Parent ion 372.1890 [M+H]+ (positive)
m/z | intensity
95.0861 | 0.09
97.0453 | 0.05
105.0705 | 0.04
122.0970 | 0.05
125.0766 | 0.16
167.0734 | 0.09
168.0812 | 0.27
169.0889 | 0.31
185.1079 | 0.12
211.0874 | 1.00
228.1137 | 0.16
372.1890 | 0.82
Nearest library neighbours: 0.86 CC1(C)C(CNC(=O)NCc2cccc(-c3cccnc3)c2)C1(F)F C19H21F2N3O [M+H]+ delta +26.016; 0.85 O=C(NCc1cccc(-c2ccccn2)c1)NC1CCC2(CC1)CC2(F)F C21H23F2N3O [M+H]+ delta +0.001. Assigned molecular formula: C21H23F2N3O. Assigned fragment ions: 228.1137 C13H14N3O+; 211.0874 C13H11N2O+; 185.1079 C12H13N2+; 169.0889 C12H11N+; 168.0812 C12H10N+; 167.0734 C12H9N+; 125.0766 C8H10F+; 95.0861 C7H11+. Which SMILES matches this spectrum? O=C(NCc1cccc(-c2cccnc2)c1)NC1CCC2(CC1)CC2(F)F. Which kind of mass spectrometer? Bruker timsTOF Pro 2. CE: stepped 20/40/60 eV. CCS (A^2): 194.9.
